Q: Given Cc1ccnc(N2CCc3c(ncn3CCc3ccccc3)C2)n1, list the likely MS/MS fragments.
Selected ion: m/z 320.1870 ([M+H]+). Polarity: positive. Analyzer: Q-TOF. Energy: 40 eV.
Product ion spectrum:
77.0388=3.7 (C6H5+)|79.0548=4.3 (C6H7+)|80.0496=2.5|93.0454=4.5 (C5H5N2+)|95.0611=6.6 (C5H7N2+)|103.0549=3.9 (C8H7+)|105.0707=68.1 (C8H9+)|122.0722=100.0 (C6H8N3+)|199.1239=28.9 (C13H15N2+)|211.1235=4.0 (C14H15N2+)|320.1877=3.7 (C19H22N5+)
Collision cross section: 176.4
